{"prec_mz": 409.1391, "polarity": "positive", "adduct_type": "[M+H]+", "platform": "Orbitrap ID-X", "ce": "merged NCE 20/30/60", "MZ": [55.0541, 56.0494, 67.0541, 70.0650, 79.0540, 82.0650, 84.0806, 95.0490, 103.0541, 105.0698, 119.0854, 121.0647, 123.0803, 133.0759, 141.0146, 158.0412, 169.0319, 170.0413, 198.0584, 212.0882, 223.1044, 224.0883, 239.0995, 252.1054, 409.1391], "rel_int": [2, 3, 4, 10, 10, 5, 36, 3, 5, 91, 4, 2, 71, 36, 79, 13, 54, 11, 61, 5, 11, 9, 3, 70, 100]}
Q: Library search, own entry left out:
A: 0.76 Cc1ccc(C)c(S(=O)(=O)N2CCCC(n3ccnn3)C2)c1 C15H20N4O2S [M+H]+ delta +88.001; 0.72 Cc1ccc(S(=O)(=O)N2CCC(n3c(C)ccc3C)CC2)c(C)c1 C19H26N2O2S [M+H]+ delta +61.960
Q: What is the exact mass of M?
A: 408.1319
Q: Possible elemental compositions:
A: C20H22F2N2O3S (-0.2 ppm), C15H29Cl2F2N2O2P (+1.6 ppm), C22H23ClF2O3 (+3.5 ppm), C15H26ClFN6S2 (-3.6 ppm); 95 CHNOPSFCl formulas within 5 ppm
Q: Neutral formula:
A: C20H22F2N2O3S
Q: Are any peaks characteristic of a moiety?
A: 70.0650 = pyrrolinium (proline/pyrrolidine immonium)
Q: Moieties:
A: amide; sulfonamide; benzene ring; pyrrolidine; aryl fluoride
Q: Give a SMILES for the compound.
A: Cc1ccc(C)c(S(=O)(=O)N2CCCC2CNC(=O)c2c(F)cccc2F)c1
